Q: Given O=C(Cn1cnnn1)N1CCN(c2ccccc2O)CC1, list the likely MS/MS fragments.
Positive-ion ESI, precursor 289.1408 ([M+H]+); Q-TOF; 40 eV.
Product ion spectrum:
106.0656 : 24.6
120.0447 : 100.0
122.0603 : 58.9
132.0448 : 58.5
134.0602 : 33.4
136.0760 : 61.6
148.0754 : 41.1
176.0946 : 31.5
